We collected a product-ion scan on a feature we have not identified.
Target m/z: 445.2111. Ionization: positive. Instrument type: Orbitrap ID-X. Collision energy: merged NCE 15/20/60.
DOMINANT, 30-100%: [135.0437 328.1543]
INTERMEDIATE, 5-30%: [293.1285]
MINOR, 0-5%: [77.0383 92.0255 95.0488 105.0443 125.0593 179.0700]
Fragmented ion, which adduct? [M+H]+. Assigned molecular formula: C27H28N2O4. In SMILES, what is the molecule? CCOc1ccc(C(CNC(=O)c2ccc(OC)cc2)c2c[nH]c3ccccc23)cc1OC.
